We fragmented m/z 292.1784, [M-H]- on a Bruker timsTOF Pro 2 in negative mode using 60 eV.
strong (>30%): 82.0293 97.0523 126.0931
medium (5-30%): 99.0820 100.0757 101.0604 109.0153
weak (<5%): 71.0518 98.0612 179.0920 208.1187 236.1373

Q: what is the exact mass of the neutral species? 293.1852
Precursor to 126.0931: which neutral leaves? C7H10N4O
What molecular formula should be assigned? C14H23N5O2
What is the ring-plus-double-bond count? 6
functional_groups: amide, piperidine
Structure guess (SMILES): CCC(C)C(=O)N1CCCC(C(=O)Nc2ncnn2C)C1
